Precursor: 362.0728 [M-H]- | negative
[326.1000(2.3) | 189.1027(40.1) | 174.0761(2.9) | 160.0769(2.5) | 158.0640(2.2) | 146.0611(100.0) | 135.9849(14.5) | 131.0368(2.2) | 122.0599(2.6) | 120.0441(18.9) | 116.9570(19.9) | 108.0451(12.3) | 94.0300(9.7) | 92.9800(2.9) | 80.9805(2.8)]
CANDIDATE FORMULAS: C13H17NO11 (-0.2 ppm), C17H18ClN3O2S (-2.1 ppm), C15H15Cl2N7 (+9.6 ppm); 115 CHNOPSFCl formulas within 10 ppm
FORMULA: C17H18ClN3O2S
FRAGMENTS: 189.1027 C11H13N2O-, 146.0611 C9H8NO-, 135.9849 C6H2NOS-, 120.0441 C7H6NO-, 116.9570 C4H2ClS-
SMILES: O=C(NCc1ccc(Cl)s1)N1CC2CC(C1)c1cccc(=O)n1C2
INSTRUMENT: Bruker timsTOF Pro 2
COLLISION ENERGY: 40 eV
CCS: 185.2
